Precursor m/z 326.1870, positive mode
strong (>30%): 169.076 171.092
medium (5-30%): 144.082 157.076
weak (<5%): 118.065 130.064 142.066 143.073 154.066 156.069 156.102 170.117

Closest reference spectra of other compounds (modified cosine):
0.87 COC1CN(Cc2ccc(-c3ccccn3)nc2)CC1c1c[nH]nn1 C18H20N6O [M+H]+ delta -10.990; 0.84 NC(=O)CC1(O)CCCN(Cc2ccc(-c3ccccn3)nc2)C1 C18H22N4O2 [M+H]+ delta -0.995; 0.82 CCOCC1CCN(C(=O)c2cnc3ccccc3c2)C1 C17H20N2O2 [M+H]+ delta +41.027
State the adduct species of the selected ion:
[M+H]+
Monoisotopic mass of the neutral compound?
325.1790
Which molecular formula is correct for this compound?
C19H23N3O2
Double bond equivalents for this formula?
10
What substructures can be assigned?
carboxylic acid; tertiary amine; pyridine; piperidine
Which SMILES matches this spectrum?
c1(-c2ccc(CN3CCC(CCC(=O)O)CC3)cn2)ccccn1
Title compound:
3-[1-({[2,2'-bipyridin]-5-yl}methyl)piperidin-4-yl]propanoic acid
Instrument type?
Bruker timsTOF Pro 2
CE:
40 eV
Collision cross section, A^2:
187.4
